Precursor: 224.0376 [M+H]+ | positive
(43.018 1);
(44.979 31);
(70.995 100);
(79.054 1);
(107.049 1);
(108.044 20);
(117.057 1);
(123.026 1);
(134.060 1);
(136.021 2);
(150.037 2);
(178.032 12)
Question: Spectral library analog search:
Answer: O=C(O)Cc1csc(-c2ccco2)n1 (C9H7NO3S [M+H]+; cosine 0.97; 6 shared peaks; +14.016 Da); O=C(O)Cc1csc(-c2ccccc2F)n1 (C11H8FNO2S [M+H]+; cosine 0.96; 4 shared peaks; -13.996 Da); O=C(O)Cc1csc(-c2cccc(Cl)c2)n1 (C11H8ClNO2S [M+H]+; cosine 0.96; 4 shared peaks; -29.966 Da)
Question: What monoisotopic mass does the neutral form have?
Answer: 223.0303
Question: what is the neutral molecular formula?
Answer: C10H9NO3S
Question: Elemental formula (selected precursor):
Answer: C10H10NO3S+
Question: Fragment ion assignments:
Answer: 178.032 C9H8NOS+
Question: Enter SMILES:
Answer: Cc1ccc(-c2nc(CC(=O)O)cs2)o1
Question: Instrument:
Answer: Orbitrap ID-X
Question: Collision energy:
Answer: NCE 60%
